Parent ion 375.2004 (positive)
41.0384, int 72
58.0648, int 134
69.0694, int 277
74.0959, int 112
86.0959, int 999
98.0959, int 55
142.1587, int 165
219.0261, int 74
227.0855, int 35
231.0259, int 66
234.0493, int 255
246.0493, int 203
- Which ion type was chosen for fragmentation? [M+H]+
- Chemical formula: C20H27FN4S
- 2D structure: CCN(CC)CCCC(C)Nc1c(C#N)c(SC)nc2ccc(F)cc12
- Instrument: Orbitrap ID-X
- CE: 60% (normalized)
